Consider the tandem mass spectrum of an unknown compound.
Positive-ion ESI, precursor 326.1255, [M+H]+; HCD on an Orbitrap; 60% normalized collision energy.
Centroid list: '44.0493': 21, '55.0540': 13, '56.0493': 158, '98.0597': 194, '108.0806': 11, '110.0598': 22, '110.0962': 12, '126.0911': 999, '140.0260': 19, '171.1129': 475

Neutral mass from [M+H]+: 326.1255 - 1.0073 = 325.1182 Da.
Formula: C15H20ClN3O3, -3.4 ppm, RDBE 7 (one of 23 candidates at 5 ppm).
Fragment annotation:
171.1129 C8H15N2O2+, loss of C7H6ClNO
126.0911 C7H12NO+, loss of C8H9ClN2O2
98.0597 C5H8NO+, loss of C10H13ClN2O2
56.0493 C3H6N+, loss of C12H15ClN2O3
Fragment-to-structure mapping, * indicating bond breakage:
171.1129 *C(C)N1CCC(O)(C(N)=O)CC1
126.0911 *C(C)N1CCC(*)(O)CC1
98.0597 *N1CCC(*)(O)CC1
Answer: 1-{1-[(2-chlorophenyl)carbamoyl]ethyl}-4-hydroxypiperidine-4-carboxamide; C15H20ClN3O3; CC(C(=O)Nc1ccccc1Cl)N1CCC(O)(C(N)=O)CC1
